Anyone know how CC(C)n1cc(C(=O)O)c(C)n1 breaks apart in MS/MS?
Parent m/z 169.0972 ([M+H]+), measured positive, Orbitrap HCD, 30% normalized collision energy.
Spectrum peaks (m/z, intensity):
127.050,100 83.060,35 109.039,6 43.054,5 41.038,3 109.015,3 56.049,3 169.097,3
